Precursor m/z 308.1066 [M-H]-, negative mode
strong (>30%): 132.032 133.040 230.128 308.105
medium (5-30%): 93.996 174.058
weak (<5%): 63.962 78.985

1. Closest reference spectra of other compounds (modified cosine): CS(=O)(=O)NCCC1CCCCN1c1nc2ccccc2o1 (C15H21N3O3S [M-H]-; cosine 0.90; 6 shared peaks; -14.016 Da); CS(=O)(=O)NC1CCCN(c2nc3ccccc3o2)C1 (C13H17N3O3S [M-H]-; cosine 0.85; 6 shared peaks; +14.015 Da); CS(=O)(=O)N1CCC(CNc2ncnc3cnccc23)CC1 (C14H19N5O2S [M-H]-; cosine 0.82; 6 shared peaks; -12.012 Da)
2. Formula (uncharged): C14H19N3O3S
3. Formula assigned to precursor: C14H18N3O3S-
4. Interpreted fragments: 230.128 C13H16N3O-; 133.040 C7H5N2O-; 132.032 C7H4N2O-
5. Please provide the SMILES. CS(=O)(=O)N1CCC(CNc2nc3ccccc3o2)CC1
6. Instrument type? Orbitrap ID-X
7. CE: merged NCE 20/30/60
